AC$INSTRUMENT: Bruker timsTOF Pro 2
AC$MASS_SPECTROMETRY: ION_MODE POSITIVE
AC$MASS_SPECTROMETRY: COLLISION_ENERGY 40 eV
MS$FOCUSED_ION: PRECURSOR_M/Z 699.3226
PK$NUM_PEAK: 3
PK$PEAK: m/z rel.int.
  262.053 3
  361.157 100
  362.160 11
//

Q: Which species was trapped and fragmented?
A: [2M+Na]+
Q: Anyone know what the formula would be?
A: C17H26N2O3S
Q: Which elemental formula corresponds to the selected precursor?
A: C34H52N4NaO6S2+
Q: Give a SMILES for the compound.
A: O=C(NCCS(=O)(=O)CCc1ccccc1)N1CCCCCC1
